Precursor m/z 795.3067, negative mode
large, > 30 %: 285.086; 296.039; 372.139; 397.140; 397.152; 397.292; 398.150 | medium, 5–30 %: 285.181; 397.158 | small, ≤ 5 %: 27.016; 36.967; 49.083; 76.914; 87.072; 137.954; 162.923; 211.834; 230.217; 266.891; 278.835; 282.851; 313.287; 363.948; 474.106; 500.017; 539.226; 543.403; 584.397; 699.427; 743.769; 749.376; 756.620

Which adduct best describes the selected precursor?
[2M-H]-
Identify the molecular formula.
C18H21F3N4O3
Determine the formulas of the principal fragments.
285.086 C13H12F3N2O2-
SMILES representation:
CC(C)c1noc(CN2CCN(C(=O)c3ccc(C(F)(F)F)cc3O)CC2)n1
Which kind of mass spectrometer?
Bruker timsTOF Pro 2
CE:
stepped 20/40/60 eV
CCS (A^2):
265.8
